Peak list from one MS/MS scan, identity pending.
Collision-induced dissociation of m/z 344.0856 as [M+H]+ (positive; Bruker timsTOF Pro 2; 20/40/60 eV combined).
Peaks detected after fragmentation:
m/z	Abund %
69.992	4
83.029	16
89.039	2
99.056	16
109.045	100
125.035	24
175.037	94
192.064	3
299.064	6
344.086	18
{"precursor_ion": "C14H13F3N3O4+", "fragments": "175.037 C8H6F3O+; 125.035 C5H5N2O2+; 99.056 C4H7N2O+", "formula": "C14H12F3N3O4", "rdbe": "9", "groups": "amide, benzene ring, trifluoromethyl", "smiles": "Cc1cc(NC(=O)C(=O)NCc2ccccc2OC(F)(F)F)no1"}
